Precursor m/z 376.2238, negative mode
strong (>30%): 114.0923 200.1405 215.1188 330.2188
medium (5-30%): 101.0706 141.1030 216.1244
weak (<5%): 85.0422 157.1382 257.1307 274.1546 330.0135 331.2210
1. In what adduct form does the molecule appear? [M+HCOO]-
2. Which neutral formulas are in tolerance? C19H29N3O2 (-1.1 ppm), C16H30FN3O3 (-4.6 ppm), C17H34NO3P (-6.1 ppm), C18H34ClNO2 (-6.7 ppm); 11 CHNOPSFCl formulas within 10 ppm
3. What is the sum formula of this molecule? C19H29N3O2
4. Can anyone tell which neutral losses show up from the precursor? CH2O2 (formic acid from the adduct) to 330.2188
5. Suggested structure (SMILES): CN(CC(=O)NC1CCCc2ccccc21)CC(=O)NC(C)(C)C
6. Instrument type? Bruker timsTOF Pro 2
7. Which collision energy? 40 eV
8. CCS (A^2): 189.1
